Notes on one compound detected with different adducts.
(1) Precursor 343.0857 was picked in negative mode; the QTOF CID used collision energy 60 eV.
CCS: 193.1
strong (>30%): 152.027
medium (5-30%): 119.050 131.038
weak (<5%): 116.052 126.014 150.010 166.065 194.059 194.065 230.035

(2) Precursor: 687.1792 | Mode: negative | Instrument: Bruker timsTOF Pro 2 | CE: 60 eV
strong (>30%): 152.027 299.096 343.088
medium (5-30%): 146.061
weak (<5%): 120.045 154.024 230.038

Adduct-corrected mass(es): 344.0930 from 343.0857 as [M-H]-; 344.0932 from 687.1792 as [2M-H]-.
1. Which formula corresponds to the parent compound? C18H17ClN2O3
2. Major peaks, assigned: from the [2M-H]- precursor, 299.096 C17H16ClN2O-; 152.027 C8H7ClN-; 146.061 C9H8NO-
3. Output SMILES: O=C(O)c1cccc(C(=O)N2CCN(c3cccc(Cl)c3)CC2)c1
